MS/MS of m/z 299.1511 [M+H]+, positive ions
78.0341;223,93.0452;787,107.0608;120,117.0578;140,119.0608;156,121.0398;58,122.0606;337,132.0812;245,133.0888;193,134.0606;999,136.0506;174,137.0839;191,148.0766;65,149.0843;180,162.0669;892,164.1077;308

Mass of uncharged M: 298.1430. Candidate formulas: C9H18N10S (+0.5 ppm), C13H27FO2S2 (+0.6 ppm), C16H18N4O2 (+2.8 ppm), C8H23ClN8S (-5.6 ppm); 28 CHNOPSFCl formulas within 10 ppm. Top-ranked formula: C16H18N4O2. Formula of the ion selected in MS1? C16H19N4O2+. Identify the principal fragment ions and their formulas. 164.1077 C10H14NO+; 162.0669 C8H8N3O+; 134.0606 C8H8NO+; 132.0812 C9H10N+; 122.0606 C7H8NO+. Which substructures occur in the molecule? methoxy; aniline nitrogen; benzene ring; pyridine. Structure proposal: COc1ccc(C)cc1NCCn1nc2ccccn2c1=O. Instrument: Bruker timsTOF Pro 2. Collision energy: 40 eV. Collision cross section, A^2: 170.9.
